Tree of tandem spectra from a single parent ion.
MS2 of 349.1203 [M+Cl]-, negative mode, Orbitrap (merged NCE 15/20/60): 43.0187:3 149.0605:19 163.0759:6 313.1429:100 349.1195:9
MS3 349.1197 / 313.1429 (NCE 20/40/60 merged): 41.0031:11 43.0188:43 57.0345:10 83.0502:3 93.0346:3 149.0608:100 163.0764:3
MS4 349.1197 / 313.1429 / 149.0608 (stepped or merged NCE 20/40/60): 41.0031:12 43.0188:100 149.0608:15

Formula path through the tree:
C19H22ClO4-, minus ClH gives C19H21O4-, minus C10H12O2 gives C9H9O2-
Formula: C19H22O4
Smiles: O=C(CCc1ccc(O)cc1)CC(O)CCc1ccc(O)cc1
Name: Platyphyllonol
Main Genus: Alnus
